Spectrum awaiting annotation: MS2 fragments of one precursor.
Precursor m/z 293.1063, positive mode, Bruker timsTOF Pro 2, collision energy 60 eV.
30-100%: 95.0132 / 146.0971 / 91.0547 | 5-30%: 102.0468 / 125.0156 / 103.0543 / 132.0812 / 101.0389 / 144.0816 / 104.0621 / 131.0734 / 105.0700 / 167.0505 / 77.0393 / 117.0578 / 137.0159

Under [M+H]+, neutral M equals 293.1063 - 1.0073 = 292.0990 Da.
Formula: C15H17ClN2O2, +4.0 ppm, RDBE 8 (one of 42 candidates at 10 ppm).
Main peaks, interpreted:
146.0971 C10H12N+, loss of C5H6ClNO2
132.0812 C9H10N+, loss of C6H8ClNO2
125.0156 C7H6Cl+, loss of C8H12N2O2; chlorobenzyl
103.0543 C8H7+, loss of C7H11ClN2O2
102.0468 C8H6+, loss of C7H12ClN2O2
95.0132 C5H3O2+, loss of C10H15ClN2
91.0547 C7H7+, loss of C8H11ClN2O2; benzyl/tropylium
Substructures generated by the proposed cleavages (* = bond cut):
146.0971 *c1ccc(C(*)CN(C)C)cc1
125.0156 *C(*)c1ccc(Cl)cc1
95.0132 *C(=O)c1ccoc1
The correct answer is N-[1-(4-chlorophenyl)-2-(dimethylamino)ethyl]furan-3-carboxamide, C15H17ClN2O2, SMILES C(C(NC(=O)c1ccoc1)c1ccc(Cl)cc1)N(C)C.
